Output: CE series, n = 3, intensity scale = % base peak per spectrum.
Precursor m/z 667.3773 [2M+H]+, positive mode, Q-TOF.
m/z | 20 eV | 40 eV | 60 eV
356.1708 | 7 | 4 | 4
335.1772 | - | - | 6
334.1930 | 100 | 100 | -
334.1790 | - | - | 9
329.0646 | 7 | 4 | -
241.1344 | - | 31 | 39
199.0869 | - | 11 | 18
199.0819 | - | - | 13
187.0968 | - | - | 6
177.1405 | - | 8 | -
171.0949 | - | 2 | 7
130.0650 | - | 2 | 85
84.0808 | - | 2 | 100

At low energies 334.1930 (C21H24N3O+) dominates the spectrum; 84.0808 (C5H10N+) does so at high energies.
Question: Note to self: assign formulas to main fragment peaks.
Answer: 334.1930 C21H24N3O+; 84.0808 C5H10N+
Question: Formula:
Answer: C21H23N3O
Question: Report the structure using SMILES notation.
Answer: O=C(Cc1c[nH]c2ccccc12)N1CCC(Nc2ccccc2)CC1
